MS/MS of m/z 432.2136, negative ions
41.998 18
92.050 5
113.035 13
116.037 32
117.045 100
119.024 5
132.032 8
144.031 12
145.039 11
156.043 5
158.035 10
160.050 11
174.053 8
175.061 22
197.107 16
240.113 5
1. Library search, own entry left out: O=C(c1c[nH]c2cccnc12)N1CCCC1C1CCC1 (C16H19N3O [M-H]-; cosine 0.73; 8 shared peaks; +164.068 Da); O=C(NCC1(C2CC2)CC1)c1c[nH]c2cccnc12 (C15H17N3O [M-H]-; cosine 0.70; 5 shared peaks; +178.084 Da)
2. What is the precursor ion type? [M-H]-
3. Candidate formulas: C28H29F2NO (-1.9 ppm), C23H32FN3O2S (+2.2 ppm), C23H27N7O2 (-4.0 ppm); 53 CHNOPSFCl formulas within 5 ppm
4. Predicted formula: C23H27N7O2
5. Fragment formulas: 117.045 C7H5N2-, 116.037 C7H4N2-, 41.998 CNO-
6. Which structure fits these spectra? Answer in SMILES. CCC(=O)NNC(=O)c1ccc(-n2nnnc2C2(Nc3ccccc3)CCCCC2)cc1
7. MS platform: Orbitrap ID-X
8. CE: NCE 60
